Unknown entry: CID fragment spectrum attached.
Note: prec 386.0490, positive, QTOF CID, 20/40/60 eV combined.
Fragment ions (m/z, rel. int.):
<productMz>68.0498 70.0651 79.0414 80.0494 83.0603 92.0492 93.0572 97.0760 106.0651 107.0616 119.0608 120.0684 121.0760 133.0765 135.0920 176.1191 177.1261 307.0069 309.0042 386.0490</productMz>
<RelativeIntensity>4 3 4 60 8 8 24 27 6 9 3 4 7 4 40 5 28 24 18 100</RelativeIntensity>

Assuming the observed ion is [M+H]+, M is 386.0490 - 1.0073 = 385.0417 Da.
10 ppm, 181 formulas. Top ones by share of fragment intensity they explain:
C15H17ClN3O3PS +0.1 ppm, 100%
C16H17Cl2N3O2S -0.3 ppm, 100%
C11H16FN3O7S2 +0.9 ppm, 94%
C10H14F2N5O5PS -1.1 ppm, 100%
C11H14ClF2N5O4S -1.5 ppm, 100%
Parsimony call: C16H17Cl2N3O2S (-0.3 ppm, RDBE 9) beats C15H17ClN3O3PS, which covers the fragments equally but needs more heteroatom kinds.
Explained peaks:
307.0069 C11H13Cl2N2O2S+, loss of C5H5N
135.0920 C8H11N2+, loss of C8H7Cl2NO2S
97.0760 C5H9N2+, loss of C11H9Cl2NO2S
93.0572 C6H7N+, loss of C10H11Cl2N2O2S
92.0492 C6H6N+, loss of C10H12Cl2N2O2S
83.0603 C4H7N2+, loss of C12H11Cl2NO2S
80.0494 C5H6N+, loss of C11H12Cl2N2O2S
Pieces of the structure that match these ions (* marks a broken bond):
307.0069 *CN1CCN(S(=O)(=O)c2c(Cl)cccc2Cl)CC1
97.0760 *CN1CCN(*)CC1
93.0572 *Cc1ccncc1
92.0492 *Cc1ccncc1
It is 1-(2,6-dichlorobenzenesulfonyl)-4-[(pyridin-4-yl)methyl]piperazine, C16H17Cl2N3O2S; SMILES string O=S(=O)(c1c(Cl)cccc1Cl)N1CCN(Cc2ccncc2)CC1.
